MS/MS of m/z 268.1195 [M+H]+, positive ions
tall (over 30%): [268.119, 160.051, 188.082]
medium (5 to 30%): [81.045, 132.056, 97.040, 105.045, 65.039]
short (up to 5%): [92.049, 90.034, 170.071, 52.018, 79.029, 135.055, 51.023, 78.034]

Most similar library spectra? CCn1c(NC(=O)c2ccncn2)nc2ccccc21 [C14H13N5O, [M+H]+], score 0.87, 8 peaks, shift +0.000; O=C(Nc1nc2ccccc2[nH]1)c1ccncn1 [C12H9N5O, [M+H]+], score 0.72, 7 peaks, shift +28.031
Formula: C14H13N5O
Structural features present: amide, benzene ring, imidazole
SMILES: n1ccnc(C(=O)Nc2nc3ccccc3n2CC)c1
Which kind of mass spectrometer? Orbitrap ID-X, MSn scans merged into one pseudo-MS2
Collision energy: merged NCE 15/20/40/45/60
